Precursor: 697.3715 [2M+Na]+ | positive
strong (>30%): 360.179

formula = C19H23N5O
fragments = 360.179 C19H23N5NaO+
instrument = Bruker timsTOF Pro 2
collision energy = 40 eV
ccs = 271.9
